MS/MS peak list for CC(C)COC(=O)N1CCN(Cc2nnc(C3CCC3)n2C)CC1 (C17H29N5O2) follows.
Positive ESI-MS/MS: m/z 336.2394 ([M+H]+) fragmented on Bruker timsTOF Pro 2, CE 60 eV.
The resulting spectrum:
(99.0921, 100) C5H11N2+
(143.0819, 76) C6H11N2O2+
(70.0653, 44) C4H8N+
(97.0761, 32) C5H9N2+
(110.0717, 23) C5H8N3+
(84.0683, 20) C4H8N2+
(122.0714, 12) C6H8N3+
(199.1435, 9) C10H19N2O2+
(138.1027, 5) C7H12N3+
(68.0498, 4) C4H6N+
(83.0601, 3) C4H7N2+
(82.0653, 3) C5H8N+
(142.0730, 3)
(82.0523, 3) C4H6N2+
Collision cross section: 186.8
